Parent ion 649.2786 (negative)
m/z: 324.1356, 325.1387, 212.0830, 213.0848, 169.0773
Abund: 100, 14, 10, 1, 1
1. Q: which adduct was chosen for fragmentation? [2M-H]-
2. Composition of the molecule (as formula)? C18H19N3O3
3. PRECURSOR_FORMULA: C36H37N6O6-
4. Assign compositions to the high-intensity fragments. 324.1356 C18H18N3O3-; 212.0830 C12H10N3O-
5. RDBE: 11
6. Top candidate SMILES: Cc1nc(-c2ccccc2)ncc1C(=O)NC1CCCC1C(=O)O
7. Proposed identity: rac-(1R,2S)-2-(4-methyl-2-phenylpyrimidine-5-amido)cyclopentane-1-carboxylic acid
8. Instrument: Bruker timsTOF Pro 2
9. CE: stepped 20/40/60 eV
10. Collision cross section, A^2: 250.1
